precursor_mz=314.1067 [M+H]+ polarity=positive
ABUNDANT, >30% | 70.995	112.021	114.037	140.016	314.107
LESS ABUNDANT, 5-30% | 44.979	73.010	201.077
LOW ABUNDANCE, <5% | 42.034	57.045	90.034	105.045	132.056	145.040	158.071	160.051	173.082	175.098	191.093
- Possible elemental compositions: C11H20FNO6S (-0.4 ppm), C15H15N5OS (-1.0 ppm), C9H14F3N5O4 (-1.2 ppm), C17H16ClN3O (+3.9 ppm); 22 CHNOPSFCl formulas within 5 ppm
- Which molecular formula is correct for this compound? C15H15N5OS
- Which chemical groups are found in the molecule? amide; benzene ring; thiazole
- Output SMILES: Cc1nc(-c2cccc(NC(=O)c3sc(C)nc3C)c2)n[nH]1
- Instrument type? Orbitrap ID-X, MSn scans merged into one pseudo-MS2
- Energy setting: NCE 20/40/45/60 merged
